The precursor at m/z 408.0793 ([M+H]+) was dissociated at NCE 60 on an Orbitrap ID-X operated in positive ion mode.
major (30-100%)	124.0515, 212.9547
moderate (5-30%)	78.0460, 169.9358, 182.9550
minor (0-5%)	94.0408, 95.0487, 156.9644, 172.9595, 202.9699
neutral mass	407.0732
formula	C19H22BrNO4
fragments	212.9547 C8H6BrO2+, 172.9595 C6H6BrO+, 169.9358 C6H3BrO+, 78.0460 C6H6+
smiles	COc1ccc(Br)c(C(=O)NCC(OCCO)c2ccc(C)cc2)c1
